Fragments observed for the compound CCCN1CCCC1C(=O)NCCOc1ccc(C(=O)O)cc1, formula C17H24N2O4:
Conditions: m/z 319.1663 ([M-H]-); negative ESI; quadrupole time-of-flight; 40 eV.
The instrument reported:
tall (>30%)	93.0351 [C6H5O-]
medium (5-30%)	92.0267 [C6H4O-],137.0239 [C7H5O3-]
CCS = 176.4
